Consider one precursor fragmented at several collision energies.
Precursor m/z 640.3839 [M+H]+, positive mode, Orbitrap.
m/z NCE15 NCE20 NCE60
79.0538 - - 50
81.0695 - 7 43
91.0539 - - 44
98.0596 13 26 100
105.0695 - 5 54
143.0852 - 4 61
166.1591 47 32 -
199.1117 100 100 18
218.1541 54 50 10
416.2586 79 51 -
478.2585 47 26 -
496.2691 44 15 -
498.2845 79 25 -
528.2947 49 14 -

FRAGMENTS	528.2947 C30H42NO7+; 498.2845 C29H40NO6+; 496.2691 C29H38NO6+; 478.2585 C29H36NO5+; 218.1541 C14H20NO+; 166.1591 C11H20N+; 143.0852 C11H11+; 105.0695 C8H9+
FORMULA	C37H53NO8
CLASS	Macrolides and analogues / Milbemycins
NAME	Moxidectin
SMILES	O=C1OC2CC(CC=C(C)CC(C)C=CC=C3COC4C(O)C(C)=CC1C34O)OC1(CC(=NOC)C(C)C(C(C)=CC(C)C)O1)C2
